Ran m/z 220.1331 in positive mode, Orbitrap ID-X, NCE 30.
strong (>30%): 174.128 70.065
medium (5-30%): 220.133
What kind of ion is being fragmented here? [M+H]+. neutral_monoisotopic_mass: 219.1259. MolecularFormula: C13H17NO2. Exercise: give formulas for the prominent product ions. 174.128 C12H16N+; 70.065 C4H8N+. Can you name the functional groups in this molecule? carboxylic acid, tertiary amine, benzene ring, piperidine. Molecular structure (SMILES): CN1CCC(c2ccccc2)CC1C(=O)O.
